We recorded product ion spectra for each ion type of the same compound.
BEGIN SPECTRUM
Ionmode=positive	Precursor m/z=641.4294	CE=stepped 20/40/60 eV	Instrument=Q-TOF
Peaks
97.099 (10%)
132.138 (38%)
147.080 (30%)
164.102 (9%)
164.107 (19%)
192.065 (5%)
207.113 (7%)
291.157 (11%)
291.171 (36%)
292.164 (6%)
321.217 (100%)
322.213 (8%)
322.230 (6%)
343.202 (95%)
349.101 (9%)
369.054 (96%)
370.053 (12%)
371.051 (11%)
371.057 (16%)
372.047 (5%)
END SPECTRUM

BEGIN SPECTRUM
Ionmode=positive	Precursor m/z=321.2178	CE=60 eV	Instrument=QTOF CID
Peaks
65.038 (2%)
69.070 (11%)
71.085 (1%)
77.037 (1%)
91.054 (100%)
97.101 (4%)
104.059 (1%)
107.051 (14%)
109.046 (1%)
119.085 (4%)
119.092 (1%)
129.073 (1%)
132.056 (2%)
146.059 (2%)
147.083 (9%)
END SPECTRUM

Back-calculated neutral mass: 320.2111 from 641.4294 as [2M+H]+; 320.2105 from 321.2178 as [M+H]+.
Formula:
C18H28N2O3
Fragment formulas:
from the [2M+H]+ precursor, 321.217 C18H29N2O3+, 291.171 C16H23N2O3+, 164.107 C10H14NO+, 147.080 C10H11O+, 132.138 C7H18NO+
Candidate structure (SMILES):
CC(NC(=O)NC(CCO)C(C)(C)C)C1COc2ccccc21
